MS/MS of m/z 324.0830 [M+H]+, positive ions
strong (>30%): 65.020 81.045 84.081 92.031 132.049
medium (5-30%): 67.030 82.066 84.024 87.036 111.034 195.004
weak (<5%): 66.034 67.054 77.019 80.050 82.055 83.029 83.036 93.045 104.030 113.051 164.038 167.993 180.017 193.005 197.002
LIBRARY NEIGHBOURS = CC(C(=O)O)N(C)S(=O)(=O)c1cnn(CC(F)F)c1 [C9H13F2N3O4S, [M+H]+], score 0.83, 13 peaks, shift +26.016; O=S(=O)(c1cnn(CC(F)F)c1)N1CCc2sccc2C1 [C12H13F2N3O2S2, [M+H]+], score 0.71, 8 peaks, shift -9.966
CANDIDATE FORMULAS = C14H17N3O2S2 (-1.5 ppm), C11H15F2N3O4S (+1.8 ppm), C11H18FN3O3S2 (-5.1 ppm); 75 CHNOPSFCl formulas within 10 ppm
FORMULA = C11H15F2N3O4S
SMILES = O=C(O)C1CCCCN1S(=O)(=O)c1cnn(CC(F)F)c1
INSTRUMENT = Bruker timsTOF Pro 2
COLLISION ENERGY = 60 eV
CCS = 168.1
